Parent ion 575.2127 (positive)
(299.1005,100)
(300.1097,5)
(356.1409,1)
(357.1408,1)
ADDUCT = [2M+Na]+
FORMULA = C14H16N2O4
PRECURSOR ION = C28H32N4NaO8+
FRAGMENTS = 299.1005 C14H16N2NaO4+
INSTRUMENT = Bruker timsTOF Pro 2
COLLISION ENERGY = 40 eV
CCS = 232.7
